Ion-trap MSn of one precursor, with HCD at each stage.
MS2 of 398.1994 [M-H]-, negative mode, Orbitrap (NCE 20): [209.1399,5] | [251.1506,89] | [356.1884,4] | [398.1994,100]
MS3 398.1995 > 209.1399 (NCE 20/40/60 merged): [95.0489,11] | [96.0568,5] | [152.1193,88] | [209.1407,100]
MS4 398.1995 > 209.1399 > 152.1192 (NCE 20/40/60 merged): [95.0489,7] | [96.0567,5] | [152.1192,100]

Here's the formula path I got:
C21H25FN5O2- -(C11H8FNO)-> C10H17N4O- -(C2H3NO)-> C8H14N3-
Q: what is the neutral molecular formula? C21H26FN5O2
Assigned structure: CC(=O)NC(Cc1c[nH]c2cc(F)ccc12)C(=O)Nc1cc(CC(C)(C)C)[nH]n1
